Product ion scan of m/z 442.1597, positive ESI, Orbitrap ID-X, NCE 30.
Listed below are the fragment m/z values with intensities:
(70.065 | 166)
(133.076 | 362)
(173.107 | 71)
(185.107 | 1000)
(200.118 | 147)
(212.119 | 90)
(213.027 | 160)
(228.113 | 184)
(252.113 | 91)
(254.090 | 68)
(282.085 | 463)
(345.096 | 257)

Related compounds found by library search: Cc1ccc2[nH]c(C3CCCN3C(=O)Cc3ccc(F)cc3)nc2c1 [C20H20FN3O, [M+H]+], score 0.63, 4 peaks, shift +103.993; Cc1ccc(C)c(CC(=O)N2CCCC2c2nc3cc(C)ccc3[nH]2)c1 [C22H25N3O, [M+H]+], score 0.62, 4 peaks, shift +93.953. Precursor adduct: [M+H]+. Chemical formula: C21H18F3N7O. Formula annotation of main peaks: 228.113 C13H14N3O+, 200.118 C12H14N3+, 185.107 C12H13N2+, 133.076 C8H9N2+, 70.065 C4H8N+. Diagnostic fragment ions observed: 70.065 = pyrrolinium (proline/pyrrolidine immonium). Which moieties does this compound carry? amide; benzene ring; pyridine; pyrrolidine; imidazole; trifluoromethyl. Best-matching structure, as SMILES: Cc1ccc2nc(C3CCCN3C(=O)c3cn(-c4ccc(C(F)(F)F)cn4)nn3)[nH]c2c1.
